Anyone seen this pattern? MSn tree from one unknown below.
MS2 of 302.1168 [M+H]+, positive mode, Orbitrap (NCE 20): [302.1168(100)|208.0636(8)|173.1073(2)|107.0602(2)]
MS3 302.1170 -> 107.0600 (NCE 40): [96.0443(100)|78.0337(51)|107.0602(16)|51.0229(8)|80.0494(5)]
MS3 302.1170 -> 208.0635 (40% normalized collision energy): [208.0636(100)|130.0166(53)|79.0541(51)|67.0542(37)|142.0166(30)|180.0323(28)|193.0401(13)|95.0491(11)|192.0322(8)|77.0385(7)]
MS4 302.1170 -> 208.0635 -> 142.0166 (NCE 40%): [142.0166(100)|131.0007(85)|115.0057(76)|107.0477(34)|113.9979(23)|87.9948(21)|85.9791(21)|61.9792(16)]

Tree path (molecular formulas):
C15H17ClN5+ -(C9H10ClN3)-> C6H7N2+
C15H17ClN5+ -(C5H6N2)-> C10H11ClN3+ -(C5H6)-> C5H5ClN3+
Question: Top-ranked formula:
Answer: C15H16ClN5
Question: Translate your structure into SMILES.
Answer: C1C2C(CCN2c2ncc(Cl)cn2)CN1c1ccccn1
